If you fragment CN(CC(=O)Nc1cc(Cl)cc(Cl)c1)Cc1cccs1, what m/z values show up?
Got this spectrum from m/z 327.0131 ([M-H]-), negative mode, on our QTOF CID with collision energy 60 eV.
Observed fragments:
82.996,"10"
90.036,"13"
125.030,"10"
159.972,"92"
163.990,"14"
164.998,"100"
199.968,"93"
